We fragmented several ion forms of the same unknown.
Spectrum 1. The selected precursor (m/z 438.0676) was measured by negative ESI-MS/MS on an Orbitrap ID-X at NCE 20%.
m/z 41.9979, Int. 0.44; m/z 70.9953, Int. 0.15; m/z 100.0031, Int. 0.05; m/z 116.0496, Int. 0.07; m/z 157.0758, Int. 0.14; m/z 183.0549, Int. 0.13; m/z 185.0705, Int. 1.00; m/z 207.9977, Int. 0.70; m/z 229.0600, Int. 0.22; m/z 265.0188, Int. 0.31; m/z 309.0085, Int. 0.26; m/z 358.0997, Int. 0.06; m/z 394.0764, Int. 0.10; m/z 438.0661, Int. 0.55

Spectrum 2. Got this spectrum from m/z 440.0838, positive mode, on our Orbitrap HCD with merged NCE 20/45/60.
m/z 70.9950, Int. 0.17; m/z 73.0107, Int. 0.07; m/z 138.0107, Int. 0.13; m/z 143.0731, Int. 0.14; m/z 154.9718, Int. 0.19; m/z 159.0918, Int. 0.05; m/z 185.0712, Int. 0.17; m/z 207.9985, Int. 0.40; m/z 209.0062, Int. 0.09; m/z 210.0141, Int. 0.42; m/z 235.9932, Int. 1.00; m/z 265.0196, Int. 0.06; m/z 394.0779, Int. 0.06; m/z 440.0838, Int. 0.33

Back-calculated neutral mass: 439.0749 from 438.0676 as [M-H]-, 439.0765 from 440.0838 as [M+H]+.
formula: C22H18ClN3O3S
fragments: from the [M+H]+ precursor, 235.9932 C11H7ClNOS+; 210.0141 C10H9ClNS+; 207.9985 C10H7ClNS+; 185.0712 C11H9N2O+; 143.0731 C10H9N+
class: Amino acids, peptides, and analogues
smiles: Cc1nc(-c2ccccc2Cl)sc1C(=O)NC(Cc1c[nH]c2ccccc12)C(=O)O
